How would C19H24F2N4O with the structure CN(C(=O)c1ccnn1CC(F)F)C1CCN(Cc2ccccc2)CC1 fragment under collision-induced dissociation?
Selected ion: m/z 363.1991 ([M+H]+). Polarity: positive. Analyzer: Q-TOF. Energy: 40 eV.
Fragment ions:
# S (>30%)
91.0544 [C7H7+]; 174.1283 [C12H16N+]
Collision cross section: 179.2
